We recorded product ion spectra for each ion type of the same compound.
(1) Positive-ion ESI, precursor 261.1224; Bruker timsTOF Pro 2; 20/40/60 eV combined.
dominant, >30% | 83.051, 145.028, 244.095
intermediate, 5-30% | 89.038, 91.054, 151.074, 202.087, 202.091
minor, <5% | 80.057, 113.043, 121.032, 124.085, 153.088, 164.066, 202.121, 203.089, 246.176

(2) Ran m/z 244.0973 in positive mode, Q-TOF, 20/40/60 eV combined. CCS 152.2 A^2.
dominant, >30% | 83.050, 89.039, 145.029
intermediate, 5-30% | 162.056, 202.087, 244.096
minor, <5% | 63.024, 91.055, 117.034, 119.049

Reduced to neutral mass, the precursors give 260.1151 from 261.1224 as [M+H]+; 260.1166 from 244.0973 as [M+H-NH3]+.
Give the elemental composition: C14H16N2O3. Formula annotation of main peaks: from the [M+H]+ precursor, 244.095 C14H14NO3+; 202.121 C13H16NO+; 145.028 C9H5O2+; 91.054 C7H7+; 89.038 C7H5+. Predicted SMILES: CC(C)(CC(N)=O)NC(=O)c1coc2ccccc12. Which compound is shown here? 3-[(1-benzofuran-3-yl)formamido]-3-methylbutanamide.
